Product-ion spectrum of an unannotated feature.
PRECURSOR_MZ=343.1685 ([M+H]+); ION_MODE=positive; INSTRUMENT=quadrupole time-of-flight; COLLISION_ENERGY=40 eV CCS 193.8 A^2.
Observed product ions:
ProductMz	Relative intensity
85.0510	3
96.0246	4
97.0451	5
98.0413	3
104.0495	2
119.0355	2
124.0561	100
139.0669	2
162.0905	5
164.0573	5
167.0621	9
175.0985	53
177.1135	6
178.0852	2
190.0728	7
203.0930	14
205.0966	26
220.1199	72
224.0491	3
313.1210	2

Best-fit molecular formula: C17H19FN6O. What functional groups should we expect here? amide, pyridine, pyrimidine, aryl fluoride. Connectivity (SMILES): CC(NC(=O)c1cc(C(C)(C)C)n2ncnc2n1)c1cncc(F)c1.
